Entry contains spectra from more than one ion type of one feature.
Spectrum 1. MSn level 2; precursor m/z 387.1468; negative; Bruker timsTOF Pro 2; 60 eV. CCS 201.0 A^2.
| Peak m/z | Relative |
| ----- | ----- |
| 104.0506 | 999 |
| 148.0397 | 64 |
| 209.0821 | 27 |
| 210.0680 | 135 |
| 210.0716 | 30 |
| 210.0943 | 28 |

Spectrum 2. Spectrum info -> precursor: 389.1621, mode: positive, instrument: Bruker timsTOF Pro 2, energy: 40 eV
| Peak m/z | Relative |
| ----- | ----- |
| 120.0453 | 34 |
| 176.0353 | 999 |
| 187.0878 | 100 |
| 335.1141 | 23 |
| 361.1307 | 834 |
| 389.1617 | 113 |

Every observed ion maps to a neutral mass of 388.1541 from 387.1468 as [M-H]-, 388.1548 from 389.1621 as [M+H]+.
{"formula": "C22H20N4O3", "fragments": "from the [M+H]+ precursor, 361.1307 C20H17N4O3+; 176.0353 C9H6NO3+; 120.0453 C7H6NO+", "smiles": "Cn1c(=O)oc2c(C(=O)Nc3cc(C4CCC4)nn3-c3ccccc3)cccc21"}
